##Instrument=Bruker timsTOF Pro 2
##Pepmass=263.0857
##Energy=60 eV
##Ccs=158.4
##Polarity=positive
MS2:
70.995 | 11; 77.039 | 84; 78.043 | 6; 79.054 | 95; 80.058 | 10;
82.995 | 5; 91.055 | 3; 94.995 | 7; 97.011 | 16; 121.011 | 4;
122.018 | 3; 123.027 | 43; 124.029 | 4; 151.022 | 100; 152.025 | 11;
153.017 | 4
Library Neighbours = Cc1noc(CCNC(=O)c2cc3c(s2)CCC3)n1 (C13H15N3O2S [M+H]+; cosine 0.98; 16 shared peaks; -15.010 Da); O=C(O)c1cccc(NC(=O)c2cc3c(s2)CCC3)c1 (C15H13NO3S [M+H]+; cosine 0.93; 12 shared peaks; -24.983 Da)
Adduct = [M+H]+
Neutral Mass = 262.0776
Formula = C13H14N2O2S
Fragments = 123.027 C7H7S+, 121.011 C7H5S+, 97.011 C5H5S+, 94.995 C5H3S+, 82.995 C4H3S+
Groups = thiophene
Smiles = c1c(-c2nc(C3CCOC3)no2)sc2c1CCC2
Name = 5-{4H,5H,6H-cyclopenta[b]thiophen-2-yl}-3-(oxolan-3-yl)-1,2,4-oxadiazole
